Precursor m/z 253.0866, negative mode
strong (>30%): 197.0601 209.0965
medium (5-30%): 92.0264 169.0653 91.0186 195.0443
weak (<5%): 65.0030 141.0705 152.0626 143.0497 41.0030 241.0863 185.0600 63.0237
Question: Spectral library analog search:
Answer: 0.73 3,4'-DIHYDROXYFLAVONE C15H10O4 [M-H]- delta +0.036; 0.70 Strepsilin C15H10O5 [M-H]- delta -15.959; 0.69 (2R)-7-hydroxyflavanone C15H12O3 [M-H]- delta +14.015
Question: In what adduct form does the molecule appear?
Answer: [M-H]-
Question: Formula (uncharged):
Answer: C16H14O3
Question: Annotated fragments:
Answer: 209.0965 C15H13O-
Question: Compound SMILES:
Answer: CC(C(=O)O)c1cccc(C(=O)c2ccccc2)c1
Question: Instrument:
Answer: Orbitrap ID-X, MSn scans merged into one pseudo-MS2
Question: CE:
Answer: merged NCE 15/20/40/60
